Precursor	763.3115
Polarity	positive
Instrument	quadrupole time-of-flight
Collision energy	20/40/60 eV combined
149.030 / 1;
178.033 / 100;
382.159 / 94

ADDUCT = [2M+H]+
FORMULA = C21H23N3O2S
PRECURSOR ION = C42H47N6O4S2+
FRAGMENTS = 178.033 C9H8NOS+
NAME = 3-methyl-6-{[4-(2-phenylacetyl)piperazin-1-yl]methyl}-2,3-dihydro-1,3-benzothiazol-2-one
SMILES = Cn1c(=O)sc2cc(CN3CCN(C(=O)Cc4ccccc4)CC3)ccc21
